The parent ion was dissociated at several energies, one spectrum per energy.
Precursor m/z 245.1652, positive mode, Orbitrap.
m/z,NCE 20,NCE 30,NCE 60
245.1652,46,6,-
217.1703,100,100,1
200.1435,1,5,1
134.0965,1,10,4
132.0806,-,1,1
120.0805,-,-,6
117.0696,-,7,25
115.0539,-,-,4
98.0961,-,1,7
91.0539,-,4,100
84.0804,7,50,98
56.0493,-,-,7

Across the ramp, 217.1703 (C14H21N2+) is the base peak at the low end and 91.0539 (C7H7+) at the high end.
{"adduct": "[M+H]+", "fragments": "217.1703 C14H21N2+, 117.0696 C9H9+, 91.0539 C7H7+, 84.0804 C5H10N+", "formula": "C15H20N2O", "class": "Organic acids and derivatives > Carboxylic acids and derivatives > Amino acids, peptides, and analogues", "np_class": "Alkaloids; Lysine alkaloids", "smiles": "O=C1NC(Cc2ccccc2)CN2CCCCC12", "name": "Verruculotoxin", "reported_from": "Talaromyces verruculosus"}
